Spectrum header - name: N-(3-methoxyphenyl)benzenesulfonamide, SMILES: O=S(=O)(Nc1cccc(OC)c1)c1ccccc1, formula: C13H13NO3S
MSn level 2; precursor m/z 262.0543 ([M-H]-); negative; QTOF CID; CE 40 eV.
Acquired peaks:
m/z (Th) | rel. int.
--- | ---
90.035 | 58
93.034 | 81
107.038 | 366
115.055 | 69
115.058 | 54
121.053 | 196
121.057 | 59
122.061 | 115
141.001 | 383
156.058 | 181
182.061 | 999
262.052 | 84
Collision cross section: 157.5
